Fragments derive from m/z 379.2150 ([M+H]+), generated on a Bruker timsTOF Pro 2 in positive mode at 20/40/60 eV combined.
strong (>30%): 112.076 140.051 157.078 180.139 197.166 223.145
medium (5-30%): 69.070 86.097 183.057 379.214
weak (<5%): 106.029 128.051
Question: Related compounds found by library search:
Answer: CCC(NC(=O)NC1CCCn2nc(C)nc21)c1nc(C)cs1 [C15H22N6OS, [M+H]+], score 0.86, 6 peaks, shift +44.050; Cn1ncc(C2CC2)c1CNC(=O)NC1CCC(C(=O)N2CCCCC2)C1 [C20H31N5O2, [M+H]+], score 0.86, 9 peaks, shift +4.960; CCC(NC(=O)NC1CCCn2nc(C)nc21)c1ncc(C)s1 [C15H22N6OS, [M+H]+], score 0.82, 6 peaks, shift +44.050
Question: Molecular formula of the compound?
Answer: C19H27FN4O3
Question: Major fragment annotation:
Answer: 223.145 C12H19N2O2+; 197.166 C11H21N2O+; 157.078 C7H10FN2O+; 140.051 C7H7FNO+; 112.076 C6H10NO+
Question: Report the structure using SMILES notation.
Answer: COc1ccnc(CNC(=O)NC2CCC(C(=O)N3CCCCC3)C2)c1F
